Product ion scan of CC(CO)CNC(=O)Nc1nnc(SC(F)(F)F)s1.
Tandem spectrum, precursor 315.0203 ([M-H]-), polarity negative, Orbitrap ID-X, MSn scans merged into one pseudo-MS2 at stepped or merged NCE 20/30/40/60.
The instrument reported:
199.957 15
130.962 2
100.968 100
97.982 60
66.010 62
57.976 29
41.014 14
